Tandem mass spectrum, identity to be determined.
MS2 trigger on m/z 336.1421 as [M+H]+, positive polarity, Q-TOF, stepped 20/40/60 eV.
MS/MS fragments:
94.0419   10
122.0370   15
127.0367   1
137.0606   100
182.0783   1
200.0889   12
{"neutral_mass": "335.1333", "precursor_ion": "C18H20F2NO3+", "fragments": "200.0889 C10H12F2NO+", "formula": "C18H19F2NO3", "rdbe": "9", "groups": "phenol; methoxy; tertiary amine; benzene ring; morpholine; aryl fluoride", "smiles": "COc1cc(CN2CCOC(c3ccc(F)cc3F)C2)ccc1O"}
